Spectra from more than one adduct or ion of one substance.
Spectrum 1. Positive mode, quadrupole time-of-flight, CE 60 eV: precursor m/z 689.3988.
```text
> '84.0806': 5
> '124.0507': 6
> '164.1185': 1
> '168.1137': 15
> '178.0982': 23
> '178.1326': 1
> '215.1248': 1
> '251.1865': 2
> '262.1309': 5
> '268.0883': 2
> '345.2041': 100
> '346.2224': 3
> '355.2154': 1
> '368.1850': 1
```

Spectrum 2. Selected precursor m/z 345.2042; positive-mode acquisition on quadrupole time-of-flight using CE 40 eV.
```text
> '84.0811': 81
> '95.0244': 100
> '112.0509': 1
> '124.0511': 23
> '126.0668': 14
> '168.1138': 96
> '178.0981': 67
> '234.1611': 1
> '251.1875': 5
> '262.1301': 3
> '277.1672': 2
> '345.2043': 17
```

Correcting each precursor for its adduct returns 344.1958 from 689.3988 as [2M+H]+; 344.1969 from 345.2042 as [M+H]+.
Q: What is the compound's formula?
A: C17H24N6O2
Q: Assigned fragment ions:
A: from the [2M+H]+ precursor, 345.2041 C17H25N6O2+, 178.0982 C9H12N3O+, 168.1137 C8H14N3O+, 124.0507 C5H6N3O+, 84.0806 C5H10N+
Q: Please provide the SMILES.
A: CC(C)N(C)c1cnn(C2CCCN(C(=O)c3cc[nH]n3)C2)c(=O)c1
Q: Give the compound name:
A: 5-[methyl(propan-2-yl)amino]-2-[1-(1H-pyrazole-3-carbonyl)piperidin-3-yl]-2,3-dihydropyridazin-3-one
